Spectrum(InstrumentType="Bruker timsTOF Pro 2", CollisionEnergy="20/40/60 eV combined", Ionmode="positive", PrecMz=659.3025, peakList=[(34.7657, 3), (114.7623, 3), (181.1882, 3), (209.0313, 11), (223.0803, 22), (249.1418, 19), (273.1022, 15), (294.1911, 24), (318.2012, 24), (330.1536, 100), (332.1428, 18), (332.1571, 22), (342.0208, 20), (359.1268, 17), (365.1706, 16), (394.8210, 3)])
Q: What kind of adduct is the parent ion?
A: [2M+H]+
Q: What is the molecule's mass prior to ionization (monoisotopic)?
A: 329.1488
Q: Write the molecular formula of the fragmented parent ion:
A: C32H39N10O6+
Q: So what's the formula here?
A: C16H19N5O3
Q: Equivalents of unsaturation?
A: 10
Q: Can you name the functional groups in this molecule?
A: amide; lactam; imidazole
Q: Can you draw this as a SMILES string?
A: Cn1ccnc1C1C(NC(=O)c2ccon2)CCC(=O)N1C1CC1
